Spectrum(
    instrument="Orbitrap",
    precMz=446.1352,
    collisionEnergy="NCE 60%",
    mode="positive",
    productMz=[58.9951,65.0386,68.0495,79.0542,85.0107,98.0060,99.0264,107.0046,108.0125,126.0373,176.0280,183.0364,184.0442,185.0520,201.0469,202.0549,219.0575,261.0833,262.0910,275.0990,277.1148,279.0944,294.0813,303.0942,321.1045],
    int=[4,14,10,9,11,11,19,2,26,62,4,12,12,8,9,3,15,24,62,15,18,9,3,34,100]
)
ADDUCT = [M]+
FORMULA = C26H25NO2PS+
FRAGMENTS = 321.1045 C20H18O2P+; 303.0942 C20H16OP+; 126.0373 C6H8NS+
SMILES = Cc1ncsc1CCOC(=O)C[P+](c1ccccc1)(c1ccccc1)c1ccccc1
